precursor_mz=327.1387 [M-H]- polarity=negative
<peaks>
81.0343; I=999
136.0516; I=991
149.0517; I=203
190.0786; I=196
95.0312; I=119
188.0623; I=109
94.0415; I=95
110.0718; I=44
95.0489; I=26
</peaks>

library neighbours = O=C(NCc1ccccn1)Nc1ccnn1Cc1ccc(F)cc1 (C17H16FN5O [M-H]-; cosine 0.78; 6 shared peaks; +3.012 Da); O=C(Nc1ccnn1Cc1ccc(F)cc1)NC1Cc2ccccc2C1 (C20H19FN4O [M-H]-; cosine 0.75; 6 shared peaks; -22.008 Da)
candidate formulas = C16H17FN6O (+3.6 ppm), C14H29ClO4S (-4.7 ppm), C21H19F3 (+6.4 ppm), C13H23F3N2O2S (+8.4 ppm); 49 CHNOPSFCl formulas within 10 ppm
formula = C16H17FN6O
precursor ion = C16H16FN6O-
fragments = 190.0786 C10H9FN3-, 188.0623 C10H7FN3-, 136.0516 C6H6N3O-, 95.0312 C6H4F-, 94.0415 C4H4N3-
smiles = Cc1n[nH]c(C)c1NC(=O)Nc1ccnn1Cc1ccc(F)cc1
instrument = Bruker timsTOF Pro 2
collision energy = 40 eV
ccs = 179.1
